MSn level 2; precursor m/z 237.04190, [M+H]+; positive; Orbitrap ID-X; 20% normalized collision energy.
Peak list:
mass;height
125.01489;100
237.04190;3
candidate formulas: C6H10Cl2N6 (+0.9 ppm), C5H10F2O8 (+1.1 ppm), C10H9N2O3P (-1.9 ppm), C9H13FO2S2 (+2.2 ppm), C11H9ClN2O2 (-2.7 ppm); 11 CHNOPSFCl formulas within 5 ppm
formula: C11H9ClN2O2
fragments: 125.01489 C7H6Cl+
rdbe: 8
groups: carboxylic acid; benzene ring; pyrazole; aryl chloride
smiles: O=C(O)c1cnn(Cc2cccc(Cl)c2)c1
name: 1-(3-chlorobenzyl)-1H-pyrazole-4-carboxylic acid
